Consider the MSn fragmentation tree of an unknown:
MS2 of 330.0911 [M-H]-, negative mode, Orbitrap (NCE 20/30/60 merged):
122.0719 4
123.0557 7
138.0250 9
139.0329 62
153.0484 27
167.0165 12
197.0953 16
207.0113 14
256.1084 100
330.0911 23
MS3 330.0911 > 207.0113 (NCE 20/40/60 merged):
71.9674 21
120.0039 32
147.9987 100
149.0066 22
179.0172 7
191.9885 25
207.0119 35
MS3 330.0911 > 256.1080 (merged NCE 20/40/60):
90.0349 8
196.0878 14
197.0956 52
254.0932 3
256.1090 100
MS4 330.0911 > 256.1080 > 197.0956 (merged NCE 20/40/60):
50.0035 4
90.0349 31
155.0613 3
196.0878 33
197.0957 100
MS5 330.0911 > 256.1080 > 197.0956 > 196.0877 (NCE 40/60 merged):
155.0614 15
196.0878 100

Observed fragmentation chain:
C16H16N3O3S- -(C6H9N3)-> C10H7O3S-
{"formula": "C16H17N3O3S", "smiles": "COC(=O)c1cccc(NC(=O)CSc2cc(C)nc(C)n2)c1"}
